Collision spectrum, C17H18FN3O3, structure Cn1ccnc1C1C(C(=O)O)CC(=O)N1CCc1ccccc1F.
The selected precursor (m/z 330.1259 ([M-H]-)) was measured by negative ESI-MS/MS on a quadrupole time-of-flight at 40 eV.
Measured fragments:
Intense (30-100%): 81.0466 82.0308 106.0541 [C6H6N2-] 121.0780
Moderate (5-30%): 80.0378 [C4H4N2-] 93.0472 109.0466 [C7H6F-] 116.0512 147.0548 [C8H7N2O-] 164.0843
Faint (0-5%): 80.0400 105.0456 [C6H5N2-] 118.0651 [C8H8N-] 119.0617 [C7H7N2-] 133.0406 [C7H5N2O-] 147.0603 162.0683 164.0888 [C10H11FN-]
CCS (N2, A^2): 174.2
